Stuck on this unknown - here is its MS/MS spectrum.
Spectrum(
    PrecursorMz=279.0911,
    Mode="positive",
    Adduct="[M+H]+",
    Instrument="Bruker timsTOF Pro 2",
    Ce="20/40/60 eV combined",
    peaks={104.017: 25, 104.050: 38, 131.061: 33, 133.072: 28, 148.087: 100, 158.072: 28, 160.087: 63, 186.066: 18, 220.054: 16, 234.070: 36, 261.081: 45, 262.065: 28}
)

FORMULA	C12H14N4O2S
GROUPS	amide, thioether, benzene ring, pyrazole
SMILES	c1(NC(=O)CSCC(N)=O)ccc(C)c2cn[nH]c12
